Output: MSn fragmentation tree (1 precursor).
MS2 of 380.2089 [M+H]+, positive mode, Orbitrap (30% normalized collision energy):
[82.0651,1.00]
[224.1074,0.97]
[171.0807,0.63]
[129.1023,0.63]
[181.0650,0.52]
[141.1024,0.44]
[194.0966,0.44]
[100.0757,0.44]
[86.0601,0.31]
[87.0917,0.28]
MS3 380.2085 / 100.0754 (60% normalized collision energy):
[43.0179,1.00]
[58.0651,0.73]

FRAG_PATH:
C21H26N5O2+, minus C16H16N4O gives C5H10NO+
Question: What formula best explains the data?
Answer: C21H25N5O2
Question: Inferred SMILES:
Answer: CC(=O)N1CCN(Cc2cn(CCOc3cccc4ccccc34)nn2)CC1
